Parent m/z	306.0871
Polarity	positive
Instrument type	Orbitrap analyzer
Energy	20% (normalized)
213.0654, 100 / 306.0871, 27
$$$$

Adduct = [M+H]+
Formula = C17H11N3O3
Groups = benzene ring, furan, pyrimidine
Smiles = O=c1c2ccccc2nc(-c2ccco2)n1N=Cc1ccco1
